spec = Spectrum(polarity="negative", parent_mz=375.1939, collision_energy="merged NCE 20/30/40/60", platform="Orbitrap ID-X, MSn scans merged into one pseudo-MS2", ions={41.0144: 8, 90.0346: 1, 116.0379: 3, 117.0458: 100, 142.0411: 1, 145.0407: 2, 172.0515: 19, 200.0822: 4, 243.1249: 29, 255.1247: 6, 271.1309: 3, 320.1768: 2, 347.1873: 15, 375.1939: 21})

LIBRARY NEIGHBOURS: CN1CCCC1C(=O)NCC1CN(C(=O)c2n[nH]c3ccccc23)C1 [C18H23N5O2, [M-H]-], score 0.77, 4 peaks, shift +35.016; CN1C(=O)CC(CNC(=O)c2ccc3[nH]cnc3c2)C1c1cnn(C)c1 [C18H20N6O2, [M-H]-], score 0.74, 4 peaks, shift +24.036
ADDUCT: [M-H]-
NEUTRAL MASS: 376.2012
CANDIDATE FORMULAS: C21H24N6O (0.0 ppm), C18H33FN2OS2 (-1.7 ppm), C13H28N8O3S (+1.8 ppm), C19H34FO2PS (+2.8 ppm), C19H29N4O2P (-4.3 ppm); 30 CHNOPSFCl formulas within 5 ppm
FORMULA: C21H24N6O
GROUPS: amide, tertiary amine, benzene ring, pyrrolidine
SMILES: O=C(NCC1CCN(CCc2ccccc2)C1)c1ccc(-n2cnnn2)cc1
